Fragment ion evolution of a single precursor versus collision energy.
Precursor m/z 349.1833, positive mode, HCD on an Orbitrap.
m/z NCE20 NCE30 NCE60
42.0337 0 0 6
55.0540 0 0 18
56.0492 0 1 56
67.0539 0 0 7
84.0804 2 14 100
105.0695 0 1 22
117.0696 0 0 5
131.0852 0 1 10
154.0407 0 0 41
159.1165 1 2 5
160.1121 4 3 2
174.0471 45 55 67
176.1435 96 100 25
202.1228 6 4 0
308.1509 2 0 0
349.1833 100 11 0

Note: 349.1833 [C18H23F2N4O+] is the top peak at low CE, replaced by 84.0804 [C5H10N+] once the energy is high.
{"adduct": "[M+H]+", "fragments": "176.1435 C12H18N+, 174.0471 C6H6F2N3O+, 154.0407 C6H5FN3O+, 105.0695 C8H9+, 84.0804 C5H10N+, 56.0492 C3H6N+, 55.0540 C4H7+", "formula": "C18H22F2N4O", "smiles": "n1(CC(F)F)ccc(NC(=O)N2CCC(c3ccccc3C)CC2)n1"}
